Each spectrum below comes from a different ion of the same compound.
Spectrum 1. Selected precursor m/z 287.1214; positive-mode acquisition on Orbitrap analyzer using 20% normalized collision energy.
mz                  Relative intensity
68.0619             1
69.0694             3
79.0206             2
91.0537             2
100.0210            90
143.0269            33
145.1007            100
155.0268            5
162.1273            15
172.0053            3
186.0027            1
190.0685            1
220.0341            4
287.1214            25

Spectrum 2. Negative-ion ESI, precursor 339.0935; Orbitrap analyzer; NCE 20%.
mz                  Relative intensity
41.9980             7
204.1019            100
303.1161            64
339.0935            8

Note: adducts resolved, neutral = 304.1247 from 287.1214 as [M+H-H2O]+; 304.1241 from 339.0935 as [M+Cl]-.
{"formula": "C16H20N2O2S", "fragments": "from the [M+H-H2O]+ precursor, 162.1273 C11H16N+, 155.0268 C6H7N2OS+, 145.1007 C11H13+, 143.0269 C5H7N2OS+, 100.0210 C4H6NS+", "smiles": "CC(O)(CCc1ccccc1)CNC(=O)Nc1cccs1"}
